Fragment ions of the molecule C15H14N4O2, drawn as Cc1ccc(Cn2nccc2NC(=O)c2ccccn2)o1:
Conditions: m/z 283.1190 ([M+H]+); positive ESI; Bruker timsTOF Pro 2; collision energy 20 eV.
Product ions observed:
95.0497:100 171.0671:6 189.0775:24 201.0774:29 283.1196:2
Collision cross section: 243.7
